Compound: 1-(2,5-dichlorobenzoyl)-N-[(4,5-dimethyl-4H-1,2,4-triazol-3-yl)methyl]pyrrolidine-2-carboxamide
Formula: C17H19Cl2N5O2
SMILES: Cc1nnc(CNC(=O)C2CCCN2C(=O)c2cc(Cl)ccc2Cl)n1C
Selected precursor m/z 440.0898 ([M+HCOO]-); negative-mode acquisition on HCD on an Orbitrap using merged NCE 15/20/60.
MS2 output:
Mass,INTENSITY,assignment
44.9977,17,
144.9611,9,C6H3Cl2-
220.0830,20,C9H10N5O2-
248.1148,48,C11H14N5O2-
394.0845,100,C17H18Cl2N5O2-
